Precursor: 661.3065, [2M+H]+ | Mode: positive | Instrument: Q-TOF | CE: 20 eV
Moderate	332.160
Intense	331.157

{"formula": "C17H19FN4O2"}
